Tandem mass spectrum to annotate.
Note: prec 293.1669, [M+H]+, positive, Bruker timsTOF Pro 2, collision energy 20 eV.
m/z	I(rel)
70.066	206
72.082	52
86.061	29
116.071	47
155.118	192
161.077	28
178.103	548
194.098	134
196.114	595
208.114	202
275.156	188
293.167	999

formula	C16H21FN2O2
smiles	CC1CN(C(=O)CNC2CC2)CC(c2ccc(F)cc2)O1
